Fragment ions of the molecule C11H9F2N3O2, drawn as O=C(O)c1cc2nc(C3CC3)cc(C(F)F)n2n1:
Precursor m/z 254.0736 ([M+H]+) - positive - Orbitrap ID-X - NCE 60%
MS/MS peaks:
Intermediate [5–30 %]: 188.062 [C10H7FN3+]; 181.057; 161.051; 134.040; 105.044; 168.055 [C10H6N3+]; 156.055 [C9H6N3+]; 113.039; 114.034 | Dominant [> 30 %]: 104.049; 157.063 [C9H7N3+]; 123.048; 95.049; 122.040; 65.038; 130.052
